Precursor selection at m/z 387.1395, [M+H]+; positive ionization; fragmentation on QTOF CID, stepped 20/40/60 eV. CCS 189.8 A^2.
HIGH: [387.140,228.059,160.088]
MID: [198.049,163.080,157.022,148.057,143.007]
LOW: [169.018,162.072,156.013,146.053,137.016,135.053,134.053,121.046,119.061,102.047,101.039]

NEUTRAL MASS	386.1310
PRECURSOR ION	C20H21ClFN4O+
FRAGMENTS	228.059 C11H12ClFNO+; 198.049 C10H10ClFN+; 157.022 C8H7ClF+; 148.057 C9H7FN+; 143.007 C7H5ClF+
FORMULA	C20H20ClFN4O
RDBE	12
GROUPS	tertiary amine, benzene ring, morpholine, aryl fluoride, aryl chloride
SMILES	Cn1c(CN2CCOC(c3ccc(F)c(Cl)c3)C2)nnc1-c1ccccc1
